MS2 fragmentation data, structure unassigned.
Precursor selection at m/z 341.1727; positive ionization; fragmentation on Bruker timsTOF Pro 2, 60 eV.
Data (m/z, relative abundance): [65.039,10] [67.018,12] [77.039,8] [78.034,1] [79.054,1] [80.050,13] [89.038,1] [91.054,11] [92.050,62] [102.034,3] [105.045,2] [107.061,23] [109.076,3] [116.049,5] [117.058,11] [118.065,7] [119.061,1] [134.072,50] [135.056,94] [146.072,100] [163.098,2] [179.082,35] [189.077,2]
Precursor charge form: [M+H]+. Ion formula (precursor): C17H21N6O2+. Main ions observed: 146.072 C8H8N3+, 135.056 C7H7N2O+, 92.050 C6H6N+. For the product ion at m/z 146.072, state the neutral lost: C9H13N3O2. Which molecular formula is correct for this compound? C17H20N6O2. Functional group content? amide, pyridine, pyrazole. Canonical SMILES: Cc1ccc2nnc(CNC(=O)c3n[nH]c4c3CC(C)OC4C)n2c1.
